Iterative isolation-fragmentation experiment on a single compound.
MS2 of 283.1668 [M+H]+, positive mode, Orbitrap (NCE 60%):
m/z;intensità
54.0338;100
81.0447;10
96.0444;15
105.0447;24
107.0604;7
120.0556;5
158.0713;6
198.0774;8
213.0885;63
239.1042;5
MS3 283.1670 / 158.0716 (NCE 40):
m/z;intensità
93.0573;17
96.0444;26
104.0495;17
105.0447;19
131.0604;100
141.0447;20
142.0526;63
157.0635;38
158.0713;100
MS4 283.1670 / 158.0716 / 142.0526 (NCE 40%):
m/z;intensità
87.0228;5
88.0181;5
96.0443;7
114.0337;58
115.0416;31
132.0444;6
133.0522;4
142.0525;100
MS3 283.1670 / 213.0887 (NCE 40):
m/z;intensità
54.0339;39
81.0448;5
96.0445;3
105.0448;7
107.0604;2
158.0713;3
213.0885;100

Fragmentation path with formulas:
C15H19N6+, minus C5H10 gives C10H9N6+
1. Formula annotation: C15H18N6
2. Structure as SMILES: c1ccnc(-c2nnc3ccc(NC(CC)CC)nn23)c1
